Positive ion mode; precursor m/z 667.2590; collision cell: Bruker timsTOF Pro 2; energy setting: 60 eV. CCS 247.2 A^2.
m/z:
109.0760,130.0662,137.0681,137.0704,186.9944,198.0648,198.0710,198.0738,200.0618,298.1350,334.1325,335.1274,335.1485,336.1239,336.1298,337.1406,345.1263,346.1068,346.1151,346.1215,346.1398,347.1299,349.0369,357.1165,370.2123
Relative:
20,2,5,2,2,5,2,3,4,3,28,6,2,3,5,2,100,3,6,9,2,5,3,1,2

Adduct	[2M+Na]+
Neutral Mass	322.1351
Formula	C16H22N2O3S
Fragments	137.0681 C5H10N2NaO+, 109.0760 C6H9N2+
Groups	amide, thioether, benzene ring, morpholine
Smiles	CC(NC(=O)CCSc1ccccc1)C(=O)N1CCOCC1
